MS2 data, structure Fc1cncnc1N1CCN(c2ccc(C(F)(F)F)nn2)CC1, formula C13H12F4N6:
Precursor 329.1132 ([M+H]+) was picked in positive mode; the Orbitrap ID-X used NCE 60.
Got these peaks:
- large: 216.074 [C9H9F3N3+]
- medium: 113.050; 140.061 [C6H7FN3+]; 188.043 [C7H5F3N3+]; 190.058 [C7H7F3N3+]
- small: 68.994 [CF3+]; 91.054; 132.055 [C7H6N3+]; 163.047; 164.043 [C5H5F3N3+]; 189.063 [C8H8F3N2+]; 192.038 [C9H4F2N3+]; 199.047 [C9H6F3N2+]
